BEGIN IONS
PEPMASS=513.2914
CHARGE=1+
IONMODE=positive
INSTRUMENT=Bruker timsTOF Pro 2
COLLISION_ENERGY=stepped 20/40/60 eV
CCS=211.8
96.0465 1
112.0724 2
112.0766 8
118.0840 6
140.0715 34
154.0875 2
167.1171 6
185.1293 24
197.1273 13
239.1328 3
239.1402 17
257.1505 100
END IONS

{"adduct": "[2M+H]+", "neutral_mass": "256.1423", "formula": "C12H20N2O4", "precursor_ion": "C24H41N4O8+", "fragments": "257.1505 C12H21N2O4+; 239.1402 C12H19N2O3+; 197.1273 C10H17N2O2+; 185.1293 C9H17N2O2+; 167.1171 C9H15N2O+; 140.0715 C7H10NO2+; 112.0766 C6H10NO+", "rdbe": "4", "smiles": "CCN(CCC(=O)O)C(=O)C1CCN(C)C(=O)C1"}
